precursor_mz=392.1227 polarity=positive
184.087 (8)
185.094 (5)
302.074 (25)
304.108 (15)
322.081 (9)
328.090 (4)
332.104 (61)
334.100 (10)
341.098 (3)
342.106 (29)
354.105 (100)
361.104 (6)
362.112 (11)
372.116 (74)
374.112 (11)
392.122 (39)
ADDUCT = [M+H]+
FORMULA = C19H16F3N3O3
GROUPS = amide; phenol; benzene ring; imidazole; trifluoromethyl
SMILES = O=C(Nc1ccc2[nH]c(C3CCCO3)nc2c1)c1cc(O)ccc1C(F)(F)F
INSTRUMENT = Bruker timsTOF Pro 2
COLLISION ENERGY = 40 eV
CCS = 198.9
